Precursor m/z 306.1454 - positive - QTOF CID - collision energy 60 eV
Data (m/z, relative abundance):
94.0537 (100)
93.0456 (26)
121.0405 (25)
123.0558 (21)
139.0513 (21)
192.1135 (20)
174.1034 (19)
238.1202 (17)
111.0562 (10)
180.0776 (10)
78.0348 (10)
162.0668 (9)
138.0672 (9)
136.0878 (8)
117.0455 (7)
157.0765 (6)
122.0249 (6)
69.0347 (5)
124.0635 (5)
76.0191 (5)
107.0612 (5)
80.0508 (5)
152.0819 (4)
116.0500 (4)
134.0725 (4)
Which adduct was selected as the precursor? [M+H]+. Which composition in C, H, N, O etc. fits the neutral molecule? C15H19N3O4. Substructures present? amide, alcohol, pyridine, pyrrolidine. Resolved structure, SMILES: O=C(Nc1cc(C(=O)N2CC(O)CC2CO)ccn1)C1CC1. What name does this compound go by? N-{4-[(2S,4R)-4-hydroxy-2-(hydroxymethyl)pyrrolidine-1-carbonyl]pyridin-2-yl}cyclopropanecarboxamide.
